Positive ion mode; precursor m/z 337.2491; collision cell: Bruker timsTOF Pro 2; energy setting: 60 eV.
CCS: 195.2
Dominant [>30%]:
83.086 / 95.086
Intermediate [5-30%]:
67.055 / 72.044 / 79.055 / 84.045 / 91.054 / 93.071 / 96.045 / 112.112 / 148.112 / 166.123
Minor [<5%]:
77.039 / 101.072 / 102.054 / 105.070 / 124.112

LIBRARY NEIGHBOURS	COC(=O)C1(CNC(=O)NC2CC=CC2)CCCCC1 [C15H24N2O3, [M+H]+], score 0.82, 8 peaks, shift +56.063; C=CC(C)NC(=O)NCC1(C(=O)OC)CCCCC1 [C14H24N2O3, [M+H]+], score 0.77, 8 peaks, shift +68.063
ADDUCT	[M+H]+
FORMULA	C19H32N2O3
FRAGMENTS	166.123 C10H16NO+, 112.112 C7H14N+, 95.086 C7H11+, 91.054 C7H7+, 84.045 C4H6NO+, 83.086 C6H11+, 72.044 C3H6NO+, 67.055 C5H7+
NAME	1-cyclohexanecarbonyl-N-[(1-methoxycyclohexyl)methyl]azetidine-3-carboxamide
SMILES	COC1(CNC(=O)C2CN(C(=O)C3CCCCC3)C2)CCCCC1
